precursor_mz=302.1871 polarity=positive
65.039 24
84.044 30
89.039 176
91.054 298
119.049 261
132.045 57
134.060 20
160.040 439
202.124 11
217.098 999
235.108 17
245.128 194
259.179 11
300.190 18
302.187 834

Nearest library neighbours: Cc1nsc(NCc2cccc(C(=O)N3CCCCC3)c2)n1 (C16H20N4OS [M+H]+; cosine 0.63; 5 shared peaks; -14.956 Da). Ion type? [M+H]+. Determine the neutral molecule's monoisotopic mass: 301.1790. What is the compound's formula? C17H23N3O2. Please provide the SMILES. O=C(NCc1cccc(C(=O)N2CCCCC2)c1)N1CCC1. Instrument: Bruker timsTOF Pro 2. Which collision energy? stepped 20/40/60 eV. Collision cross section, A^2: 172.6.
